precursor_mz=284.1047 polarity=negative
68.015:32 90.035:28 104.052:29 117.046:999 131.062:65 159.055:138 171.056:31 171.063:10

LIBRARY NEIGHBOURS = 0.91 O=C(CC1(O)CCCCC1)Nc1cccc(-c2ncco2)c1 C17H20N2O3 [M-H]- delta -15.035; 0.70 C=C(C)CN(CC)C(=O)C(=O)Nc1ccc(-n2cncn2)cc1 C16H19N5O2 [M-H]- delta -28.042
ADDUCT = [M-H]-
FORMULA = C15H15N3O3
FRAGMENTS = 171.056 C10H7N2O-, 159.055 C9H7N2O-, 131.062 C8H7N2-, 68.015 C3H2NO-
GROUPS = amide, lactam, benzene ring
SMILES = O=C1CCC(C(=O)Nc2cccc(-c3ncco3)c2)CN1
INSTRUMENT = Bruker timsTOF Pro 2
COLLISION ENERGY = 60 eV
CCS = 171.4
